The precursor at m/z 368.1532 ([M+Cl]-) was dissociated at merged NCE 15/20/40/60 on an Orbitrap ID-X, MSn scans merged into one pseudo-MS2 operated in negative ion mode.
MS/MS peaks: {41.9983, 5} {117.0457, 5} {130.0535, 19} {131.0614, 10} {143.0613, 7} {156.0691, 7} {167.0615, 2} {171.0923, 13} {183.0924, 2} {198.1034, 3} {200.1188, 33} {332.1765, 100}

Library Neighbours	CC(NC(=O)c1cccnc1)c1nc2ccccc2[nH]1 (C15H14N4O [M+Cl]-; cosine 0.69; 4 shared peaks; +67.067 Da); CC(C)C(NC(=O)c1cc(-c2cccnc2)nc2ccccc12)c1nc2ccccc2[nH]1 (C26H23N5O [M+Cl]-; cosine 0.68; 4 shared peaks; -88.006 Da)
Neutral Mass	333.1841
Formula	C21H23N3O
Diagnostic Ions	41.9983 = cyanate
Smiles	Cc1ccc(C(=O)N2CCCC(c3nc4ccccc4[nH]3)C2)cc1C
